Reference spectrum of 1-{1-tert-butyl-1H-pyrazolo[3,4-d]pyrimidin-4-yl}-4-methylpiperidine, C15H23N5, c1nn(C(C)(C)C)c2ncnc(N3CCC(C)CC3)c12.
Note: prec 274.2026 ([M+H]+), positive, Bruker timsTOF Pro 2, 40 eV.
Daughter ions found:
High: 218.1407 [C11H16N5+]
Mid: 136.0621; 148.0623 [C6H6N5+]; 216.1247 [C11H14N5+]
CCS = 168.1
